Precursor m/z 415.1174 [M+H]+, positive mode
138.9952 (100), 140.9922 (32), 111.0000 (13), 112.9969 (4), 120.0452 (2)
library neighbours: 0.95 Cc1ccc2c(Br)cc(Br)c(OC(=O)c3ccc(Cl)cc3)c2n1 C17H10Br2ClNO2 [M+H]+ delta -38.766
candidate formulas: C20H19ClN4O4 (+1.5 ppm), C12H17F3N6O7 (-2.3 ppm), C14H26ClF3O6S (+2.5 ppm); 233 CHNOPSFCl formulas within 10 ppm
formula: C20H19ClN4O4
fragments: 138.9952 C7H4ClO+, 111.0000 C6H4Cl+
groups: amide; methoxy; benzene ring; aryl chloride
smiles: COc1ccccc1-c1noc(C(C)NC(=O)CNC(=O)c2ccccc2Cl)n1
instrument: Bruker timsTOF Pro 2
collision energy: 60 eV
ccs: 187.8
